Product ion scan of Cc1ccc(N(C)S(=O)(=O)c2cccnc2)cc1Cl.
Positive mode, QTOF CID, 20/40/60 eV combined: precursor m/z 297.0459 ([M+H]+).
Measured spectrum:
79.042 : 100 "C5H5N+", 91.054 : 7 "C7H7+", 96.045 : 7, 118.066 : 4 "C8H8N+", 120.081 : 7 "C8H10N+", 125.015 : 4 "C7H6Cl+", 144.012 : 49 "C5H6NO2S+", 154.042 : 48 "C8H9ClN+", 155.050 : 37, 297.046 : 79 "C13H14ClN2O2S+"
Ion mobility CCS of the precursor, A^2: 166.1
